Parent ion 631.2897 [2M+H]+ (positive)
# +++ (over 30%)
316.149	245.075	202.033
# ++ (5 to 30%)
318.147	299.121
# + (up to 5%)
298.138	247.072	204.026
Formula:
C17H21N3OS
SMILES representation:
Cc1nc(-c2ccc(C(=O)N3CCNC(C)(C)C3)cc2)cs1
Compound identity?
3,3-dimethyl-1-[4-(2-methyl-1,3-thiazol-4-yl)benzoyl]piperazine
Instrument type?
Bruker timsTOF Pro 2
Energy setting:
40 eV
CCS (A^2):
266.5
